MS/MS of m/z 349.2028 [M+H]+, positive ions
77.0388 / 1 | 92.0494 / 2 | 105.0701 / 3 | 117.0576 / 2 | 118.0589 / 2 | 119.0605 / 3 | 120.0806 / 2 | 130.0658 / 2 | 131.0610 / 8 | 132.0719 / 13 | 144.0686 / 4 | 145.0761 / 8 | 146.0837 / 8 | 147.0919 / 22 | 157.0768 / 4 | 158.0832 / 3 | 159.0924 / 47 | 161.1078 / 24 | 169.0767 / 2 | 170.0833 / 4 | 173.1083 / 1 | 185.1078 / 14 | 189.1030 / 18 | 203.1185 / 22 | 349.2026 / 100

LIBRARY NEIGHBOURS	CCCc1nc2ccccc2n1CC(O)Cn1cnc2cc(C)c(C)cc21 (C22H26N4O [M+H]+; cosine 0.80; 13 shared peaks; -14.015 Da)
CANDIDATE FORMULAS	C21H24N4O (+1.5 ppm), C18H25FN4O2 (-1.8 ppm), C11H22F2N10O (+2.6 ppm), C13H28N6O3S (+3.3 ppm), C15H26F2N4O3 (-5.1 ppm); 35 CHNOPSFCl formulas within 10 ppm
FORMULA	C21H24N4O
GROUPS	alcohol, benzene ring, imidazole
SMILES	c12ccccc1n(CC(O)Cn1cnc3cc(C)c(C)cc31)c(CC)n2
INSTRUMENT	Bruker timsTOF Pro 2
COLLISION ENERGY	20/40/60 eV combined
CCS	181.2
